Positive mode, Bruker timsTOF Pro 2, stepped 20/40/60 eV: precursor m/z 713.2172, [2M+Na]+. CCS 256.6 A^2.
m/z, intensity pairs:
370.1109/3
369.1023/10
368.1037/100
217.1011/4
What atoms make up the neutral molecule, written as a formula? C17H19N3O3S. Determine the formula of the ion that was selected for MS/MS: C34H38N6NaO6S2+. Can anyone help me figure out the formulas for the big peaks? 368.1037 C17H19N3NaO3S+. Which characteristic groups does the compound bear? amide; benzene ring; piperidine. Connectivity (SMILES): n1(CCC(=O)N2CCCC3CC32C(N)=O)sc2ccccc2c1=O.
